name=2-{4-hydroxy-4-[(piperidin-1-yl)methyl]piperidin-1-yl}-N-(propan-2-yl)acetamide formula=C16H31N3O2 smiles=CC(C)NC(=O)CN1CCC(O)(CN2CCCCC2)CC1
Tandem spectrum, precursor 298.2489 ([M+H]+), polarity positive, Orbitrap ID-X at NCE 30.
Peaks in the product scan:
213.1597=100 <C11H21N2O2+>
197.1647=79 <C11H21N2O+>
195.1491=51 <C11H19N2O+>
150.1277=44 <C10H16N+>
152.1433=23 <C10H18N+>
298.2489=22 <C16H32N3O2+>
280.2386=21 <C16H30N3O+>
108.0807=14 <C7H10N+>
164.1434=7 <C11H18N+>
143.1179=7 <C7H15N2O+>
129.1021=6 <C6H13N2O+>
193.1699=6 <C12H21N2+>
110.0964=4 <C7H12N+>
98.0963=3 <C6H12N+>
182.1539=2 <C11H20NO+>
180.1621=2 <C11H20N2+>
